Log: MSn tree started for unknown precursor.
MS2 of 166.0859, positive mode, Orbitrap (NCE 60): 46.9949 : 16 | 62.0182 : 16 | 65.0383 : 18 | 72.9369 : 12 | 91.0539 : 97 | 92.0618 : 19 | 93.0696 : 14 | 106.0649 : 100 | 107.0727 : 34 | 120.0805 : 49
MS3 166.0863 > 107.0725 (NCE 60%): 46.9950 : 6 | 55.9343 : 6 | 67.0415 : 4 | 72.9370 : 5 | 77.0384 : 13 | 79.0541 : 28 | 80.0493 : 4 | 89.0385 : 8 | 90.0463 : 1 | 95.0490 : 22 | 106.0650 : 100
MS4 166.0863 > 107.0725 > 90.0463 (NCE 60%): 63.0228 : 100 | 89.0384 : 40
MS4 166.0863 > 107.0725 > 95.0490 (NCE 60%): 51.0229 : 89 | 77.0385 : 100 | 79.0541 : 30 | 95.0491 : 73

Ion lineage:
C9H12NO2+ -(C2H3O2)-> C7H9N+ -(H3N)-> C7H6+
Adduct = [M+H]+
Formula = C9H11NO2
Name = p-Tolylamino-acetic acid
Smiles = Cc1ccc(NCC(=O)O)cc1
